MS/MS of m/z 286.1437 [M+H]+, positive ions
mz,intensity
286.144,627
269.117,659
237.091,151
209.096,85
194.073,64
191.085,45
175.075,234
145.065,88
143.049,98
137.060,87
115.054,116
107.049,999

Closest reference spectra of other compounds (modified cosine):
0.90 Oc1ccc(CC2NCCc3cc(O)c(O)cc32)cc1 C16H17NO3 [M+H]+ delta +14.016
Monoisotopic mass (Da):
285.1365
What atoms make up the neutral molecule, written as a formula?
C17H19NO3
Loss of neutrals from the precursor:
H3N (ammonia) to 269.117
Which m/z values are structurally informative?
107.049 = hydroxybenzyl
Please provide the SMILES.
COc1cc2c(cc1O)C(Cc1ccc(O)cc1)NCC2
Name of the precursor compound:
Coclaurine
Instrument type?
Orbitrap ID-X
Energy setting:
stepped or merged NCE 20/30/60
